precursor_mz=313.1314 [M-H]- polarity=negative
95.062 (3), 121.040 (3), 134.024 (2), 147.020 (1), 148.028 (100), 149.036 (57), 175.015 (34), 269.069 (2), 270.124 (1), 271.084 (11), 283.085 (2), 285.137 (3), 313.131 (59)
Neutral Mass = 314.1379
Formula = C16H18N4O3
Fragments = 271.084 C13H11N4O3-; 175.015 C8H3N2O3-; 149.036 C7H5N2O2-; 148.028 C7H4N2O2-; 95.062 C5H7N2-
Smiles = CCCn1nc(C)c(C(=O)Nc2ccc3oc(=O)[nH]c3c2)c1C
Name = 3,5-dimethyl-N-(2-oxo-2,3-dihydro-1,3-benzoxazol-5-yl)-1-propyl-1H-pyrazole-4-carboxamide
Instrument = Bruker timsTOF Pro 2
Collision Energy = 40 eV
Ccs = 175.3
